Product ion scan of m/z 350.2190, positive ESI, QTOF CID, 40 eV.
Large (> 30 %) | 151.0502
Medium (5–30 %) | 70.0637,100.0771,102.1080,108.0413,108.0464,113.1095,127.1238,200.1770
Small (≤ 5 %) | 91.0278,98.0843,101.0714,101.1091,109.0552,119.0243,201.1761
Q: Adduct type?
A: [M+H]+
Q: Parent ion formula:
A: C17H28N5O3+
Q: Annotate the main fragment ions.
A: 127.1238 C7H15N2+; 119.0243 C6H3N2O+; 113.1095 C6H13N2+; 108.0464 C6H6NO+; 101.1091 C5H13N2+; 101.0714 C4H9N2O+; 100.0771 C5H10NO+; 98.0843 C5H10N2+
Q: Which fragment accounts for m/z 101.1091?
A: C5H13N2+
Q: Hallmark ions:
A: 100.0771 = methylene-morpholinium
Q: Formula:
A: C17H27N5O3
Q: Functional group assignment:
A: methoxy; tertiary amine; urea; pyridine; piperazine; morpholine
Q: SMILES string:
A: COc1cccc(NC(=O)N2CCOC(CN3CCN(C)CC3)C2)n1
